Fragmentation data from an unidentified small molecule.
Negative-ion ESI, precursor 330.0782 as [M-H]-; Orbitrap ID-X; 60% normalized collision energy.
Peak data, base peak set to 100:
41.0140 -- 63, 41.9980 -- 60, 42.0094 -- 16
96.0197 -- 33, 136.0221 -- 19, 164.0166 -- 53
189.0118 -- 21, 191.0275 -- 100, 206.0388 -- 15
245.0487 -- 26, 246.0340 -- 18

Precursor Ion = C13H12N7O2S-
Fragments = 96.0197 C3H2N3O-; 41.9980 CNO-; 41.0140 CHN2-
Diagnostic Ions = 41.9980 = cyanate
Formula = C13H13N7O2S
Groups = amide, thiophene
Smiles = Cc1noc(CNC(=O)c2c(-n3cnnn3)sc3c2CCC3)n1
